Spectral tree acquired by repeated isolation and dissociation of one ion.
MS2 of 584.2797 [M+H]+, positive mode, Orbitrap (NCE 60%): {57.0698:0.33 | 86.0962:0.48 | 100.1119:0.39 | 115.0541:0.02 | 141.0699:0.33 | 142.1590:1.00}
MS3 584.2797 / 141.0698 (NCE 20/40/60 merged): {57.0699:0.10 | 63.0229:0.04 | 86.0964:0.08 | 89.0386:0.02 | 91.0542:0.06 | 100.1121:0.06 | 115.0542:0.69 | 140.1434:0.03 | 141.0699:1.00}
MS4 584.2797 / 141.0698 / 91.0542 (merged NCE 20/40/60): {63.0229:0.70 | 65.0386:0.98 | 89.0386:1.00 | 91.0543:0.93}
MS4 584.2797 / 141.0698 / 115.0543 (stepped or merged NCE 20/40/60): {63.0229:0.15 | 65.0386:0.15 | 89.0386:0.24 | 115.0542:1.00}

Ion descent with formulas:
C33H44Cl2N3O2+, minus C22H35Cl2N3O2 gives C11H9+, minus C4H2 gives C7H7+
C33H44Cl2N3O2+, minus C22H35Cl2N3O2 gives C11H9+, minus C2H2 gives C9H7+
{"formula": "C33H43Cl2N3O2", "smiles": "CC(C)CN(CC(=O)N1CCN(CC(OCc2ccc3ccccc3c2)c2ccc(Cl)cc2Cl)CC1)CC(C)C"}
